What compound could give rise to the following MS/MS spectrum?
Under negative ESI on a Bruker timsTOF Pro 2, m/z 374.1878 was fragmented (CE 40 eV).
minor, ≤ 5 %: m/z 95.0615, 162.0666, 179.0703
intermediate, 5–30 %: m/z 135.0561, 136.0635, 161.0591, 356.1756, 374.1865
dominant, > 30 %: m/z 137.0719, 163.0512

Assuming [M-H]-, what neutral mass results? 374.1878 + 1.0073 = 375.1951 Da.
Candidate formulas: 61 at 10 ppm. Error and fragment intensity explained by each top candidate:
C23H25N3O2 +1.1 ppm, 100%
C20H26FN3O3 -2.0 ppm, 100%
C13H23F2N9O2 +2.1 ppm, 100%
C15H29N5O4S +2.8 ppm, 100%
Candidate C23H25N3O2 preferred (+1.1 ppm, RDBE 13); candidates such as C20H26FN3O3 achieve the same coverage only with more heteroatom kinds.
Going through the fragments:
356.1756 C23H22N3O-, loss of water (H2O)
163.0512 C8H7N2O2-, loss of C15H17N
137.0719 C7H9N2O-, loss of C16H15NO
136.0635 C7H8N2O-, loss of C16H16NO
135.0561 C7H7N2O-, loss of C16H17NO
Rough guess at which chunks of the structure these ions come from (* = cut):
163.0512 *C(=O)Cc1c(C)nc(C)[nH]c1=O
137.0719 *Cc1c(C)nc(C)[nH]c1=O
136.0635 *Cc1c(C)nc(C)[nH]c1=O
135.0561 *Cc1c(C)nc(C)[nH]c1=O
Name: 2-(2,4-dimethyl-6-oxo-1,6-dihydropyrimidin-5-yl)-N-(1,3-diphenylpropyl)acetamide; Formula: C23H25N3O2; SMILES: Cc1nc(C)c(CC(=O)NC(CCc2ccccc2)c2ccccc2)c(=O)[nH]1
